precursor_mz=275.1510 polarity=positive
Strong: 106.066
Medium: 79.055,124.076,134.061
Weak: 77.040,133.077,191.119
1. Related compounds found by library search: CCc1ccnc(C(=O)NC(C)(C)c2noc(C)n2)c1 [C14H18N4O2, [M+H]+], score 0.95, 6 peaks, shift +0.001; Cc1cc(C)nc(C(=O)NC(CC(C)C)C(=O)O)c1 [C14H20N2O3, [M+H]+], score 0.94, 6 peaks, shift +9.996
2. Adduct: [M+H]+
3. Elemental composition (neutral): C14H18N4O2
4. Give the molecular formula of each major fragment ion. 134.061 C8H8NO+; 133.077 C8H9N2+; 106.066 C7H8N+; 77.040 C6H5+
5. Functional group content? amide; pyridine
6. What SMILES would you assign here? CCc1ccnc(C(=O)NC(C)(C)c2nc(C)no2)c1
7. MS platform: Bruker timsTOF Pro 2
8. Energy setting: 40 eV
9. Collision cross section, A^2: 168.7
